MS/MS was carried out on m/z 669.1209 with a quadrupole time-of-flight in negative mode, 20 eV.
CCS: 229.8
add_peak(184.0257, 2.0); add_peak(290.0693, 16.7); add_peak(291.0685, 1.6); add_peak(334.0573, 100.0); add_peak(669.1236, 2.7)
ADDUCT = [2M-H]-
FORMULA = C13H15F2NO5S
